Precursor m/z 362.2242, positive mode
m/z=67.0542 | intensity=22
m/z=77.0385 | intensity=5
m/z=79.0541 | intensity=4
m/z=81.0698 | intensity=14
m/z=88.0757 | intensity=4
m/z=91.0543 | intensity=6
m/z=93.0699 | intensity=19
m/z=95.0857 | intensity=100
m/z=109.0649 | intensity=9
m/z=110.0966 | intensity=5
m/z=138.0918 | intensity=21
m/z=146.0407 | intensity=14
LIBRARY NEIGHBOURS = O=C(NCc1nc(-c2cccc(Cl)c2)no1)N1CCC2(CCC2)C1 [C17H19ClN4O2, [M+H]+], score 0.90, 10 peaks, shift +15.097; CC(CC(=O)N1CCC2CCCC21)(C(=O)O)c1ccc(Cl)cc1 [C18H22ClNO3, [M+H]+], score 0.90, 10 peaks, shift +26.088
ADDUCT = [M+H]+
FORMULA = C20H28FN3O2
FRAGMENTS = 138.0918 C8H12NO+; 95.0857 C7H11+; 93.0699 C7H9+; 81.0698 C6H9+; 67.0542 C5H7+
DIAGNOSTIC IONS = 91.0543 = benzyl/tropylium; 77.0385 = phenyl
GROUPS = tertiary amine; urea; benzene ring; morpholine; pyrrolidine; aryl fluoride
SMILES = O=C(NCC(c1ccccc1F)N1CCOCC1)N1CCC2CCCC21
INSTRUMENT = Bruker timsTOF Pro 2
COLLISION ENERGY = 60 eV
CCS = 187.4
